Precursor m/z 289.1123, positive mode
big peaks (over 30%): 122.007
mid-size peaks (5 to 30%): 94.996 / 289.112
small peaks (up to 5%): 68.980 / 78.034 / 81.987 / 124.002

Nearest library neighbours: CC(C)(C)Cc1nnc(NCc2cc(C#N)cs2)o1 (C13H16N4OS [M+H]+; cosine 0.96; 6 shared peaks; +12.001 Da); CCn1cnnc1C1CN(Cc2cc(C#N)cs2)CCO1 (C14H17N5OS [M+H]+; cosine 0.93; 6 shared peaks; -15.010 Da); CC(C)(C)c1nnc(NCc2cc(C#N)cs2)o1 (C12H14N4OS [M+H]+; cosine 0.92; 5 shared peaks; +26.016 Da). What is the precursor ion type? [M+H]+. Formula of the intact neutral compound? C14H16N4OS. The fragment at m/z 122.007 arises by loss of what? C8H13N3O. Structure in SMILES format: N#Cc1csc(CNc2nnc(CC3CCCC3)o2)c1. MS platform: Bruker timsTOF Pro 2. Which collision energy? stepped 20/40/60 eV. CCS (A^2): 176.3.
